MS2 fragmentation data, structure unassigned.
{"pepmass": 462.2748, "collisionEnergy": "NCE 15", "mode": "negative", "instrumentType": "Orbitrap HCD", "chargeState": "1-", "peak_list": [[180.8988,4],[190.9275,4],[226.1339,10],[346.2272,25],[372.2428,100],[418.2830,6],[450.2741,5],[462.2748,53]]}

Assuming [M-H]-, what neutral mass results? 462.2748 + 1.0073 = 463.2821 Da.
Accurate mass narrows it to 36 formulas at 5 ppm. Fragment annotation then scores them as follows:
C21H34FN9O2 +0.3 ppm, 94%
C22H38N7O2P -0.8 ppm, 94%
C28H37N3O3 -3.1 ppm, 94%
C21H42F4NO3P -3.8 ppm, 94%
Result: C28H37N3O3 (-3.1 ppm, RDBE 12). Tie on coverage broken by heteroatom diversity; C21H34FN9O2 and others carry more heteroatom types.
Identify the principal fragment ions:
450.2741 C27H36N3O3-, loss of C
418.2830 C27H36N3O-, loss of carbon dioxide (CO2)
372.2428 C25H30N3-, loss of C3H6O3
346.2272 C23H28N3-, loss of C5H8O3
226.1339 C14H16N3-, loss of C14H20O3
Which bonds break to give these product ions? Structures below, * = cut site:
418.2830 *C(C)(C)c1ccc(CCN2CCC(c3nc4ccccc4n3CCOCC)CC2)cc1
372.2428 *CCn1c(C2CCN(CCc3ccc(C(*)(C)C)cc3)CC2)nc2ccccc21
346.2272 *n1c(C2CCN(CCc3ccc(C(*)(C)C)cc3)CC2)nc2ccccc21
Answer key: Bilastine (C28H37N3O3); SMILES C1CN(CCc2ccc(C(C)(C)C(=O)O)cc2)CCC1c1nc2ccccc2n1CCOCC
